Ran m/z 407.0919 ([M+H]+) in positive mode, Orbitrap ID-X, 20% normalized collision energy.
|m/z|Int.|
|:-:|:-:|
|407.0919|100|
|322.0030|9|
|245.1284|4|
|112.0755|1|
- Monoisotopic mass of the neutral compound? 406.0851
- Predicted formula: C20H20Cl2N2O3
- Fragment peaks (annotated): 322.0030 C15H10Cl2NO3+, 245.1284 C14H17N2O2+
- Name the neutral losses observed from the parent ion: C5H11N (piperidine) to 322.0030
- Count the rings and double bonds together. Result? 11
- Structure, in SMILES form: O=C(COc1ccc(Cl)cc1Cl)Nc1ccc(C(=O)N2CCCCC2)cc1
